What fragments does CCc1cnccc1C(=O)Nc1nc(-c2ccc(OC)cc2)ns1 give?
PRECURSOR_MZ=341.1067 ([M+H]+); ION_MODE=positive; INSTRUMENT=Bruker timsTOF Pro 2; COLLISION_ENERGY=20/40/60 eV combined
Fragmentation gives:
BEGIN PEAKS
(341.108) 100 (C17H17N4O2S+)
(107.073) 64 (C7H9N+)
(106.066) 59 (C7H8N+)
(208.055) 53 (C9H10N3OS+)
(176.083) 26
(133.077) 21 (C8H9N2+)
(134.061) 19 (C8H8NO+)
(135.068) 12
(79.042) 9 (C5H5N+)
END PEAKS
